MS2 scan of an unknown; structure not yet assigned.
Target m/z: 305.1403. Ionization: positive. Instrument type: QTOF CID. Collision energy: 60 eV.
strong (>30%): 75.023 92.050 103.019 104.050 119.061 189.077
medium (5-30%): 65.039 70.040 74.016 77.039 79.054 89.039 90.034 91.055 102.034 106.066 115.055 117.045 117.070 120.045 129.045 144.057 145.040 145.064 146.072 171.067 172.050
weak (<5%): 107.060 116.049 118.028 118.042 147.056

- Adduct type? [M+H]+
- State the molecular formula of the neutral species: C18H16N4O
- Can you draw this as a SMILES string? O=C(NC1CCc2ccccc21)c1ccc(-n2cncn2)cc1
